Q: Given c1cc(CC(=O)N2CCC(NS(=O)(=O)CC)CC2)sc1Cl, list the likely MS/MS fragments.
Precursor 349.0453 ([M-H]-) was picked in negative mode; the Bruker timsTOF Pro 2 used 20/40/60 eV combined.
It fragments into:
strong (>30%): 313.069 [C13H17N2O3S2-]
medium (5-30%): 94.996 [C5H3S-] 122.990 [C6H3OS-] 163.054 [C5H11N2O2S-] 191.086 [C7H15N2O2S-] 349.047 [C13H18ClN2O3S2-]
weak (<5%): 134.028 [C4H8NO2S-] 189.070 [C7H13N2O2S-]
Collision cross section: 184.5
